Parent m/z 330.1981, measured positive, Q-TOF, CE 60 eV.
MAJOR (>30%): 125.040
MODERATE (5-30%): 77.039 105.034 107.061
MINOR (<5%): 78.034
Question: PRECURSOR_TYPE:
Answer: [M+H]+
Question: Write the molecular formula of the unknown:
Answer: C19H24FN3O
Question: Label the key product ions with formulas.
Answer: 125.040 C7H6FO+; 107.061 C6H7N2+; 105.034 C7H5O+; 78.034 C5H4N+; 77.039 C6H5+
Question: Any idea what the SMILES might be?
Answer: N(Cc1ccc(OCC)c(F)c1)C1CCN(c2ccccn2)CC1
Question: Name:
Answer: N-[(4-ethoxy-3-fluorophenyl)methyl]-1-(pyridin-2-yl)piperidin-4-amine
